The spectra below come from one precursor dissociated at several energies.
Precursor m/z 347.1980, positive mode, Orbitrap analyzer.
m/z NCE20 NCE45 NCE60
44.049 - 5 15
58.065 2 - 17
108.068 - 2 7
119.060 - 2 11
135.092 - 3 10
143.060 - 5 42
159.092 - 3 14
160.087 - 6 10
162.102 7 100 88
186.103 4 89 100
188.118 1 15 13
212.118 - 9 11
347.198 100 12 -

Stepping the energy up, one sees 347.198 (C20H23N6+) lose its lead to 186.103 (C11H12N3+).
Adduct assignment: [M+H]+. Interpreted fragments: 212.118 C13H14N3+; 188.118 C11H14N3+; 186.103 C11H12N3+; 162.102 C9H12N3+; 159.092 C10H11N2+; 143.060 C9H7N2+; 119.060 C7H7N2+; 58.065 C3H8N+. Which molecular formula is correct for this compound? C20H22N6. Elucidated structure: Cc1nc2ccccc2nc1N1CCN(c2ccc(C3CC3)nn2)CC1. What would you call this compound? 2-[4-(6-Cyclopropylpyridazin-3-yl)piperazin-1-yl]-3-methylquinoxaline.
